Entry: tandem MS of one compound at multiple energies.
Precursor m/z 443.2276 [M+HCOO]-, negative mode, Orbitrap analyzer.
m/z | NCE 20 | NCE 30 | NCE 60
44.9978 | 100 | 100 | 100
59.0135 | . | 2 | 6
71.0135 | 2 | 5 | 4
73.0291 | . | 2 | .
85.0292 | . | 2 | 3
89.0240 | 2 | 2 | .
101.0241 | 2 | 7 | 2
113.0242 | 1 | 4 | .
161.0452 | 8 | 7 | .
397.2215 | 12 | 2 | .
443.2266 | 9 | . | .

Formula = C21H34O7
Class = Lipids and lipid-like molecules > Prenol lipids > Terpene glycosides
Smiles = CC1=CC2C(CC1OC1OC(CO)C(O)C(O)C1O)C(C)CC(=O)C2C(C)C
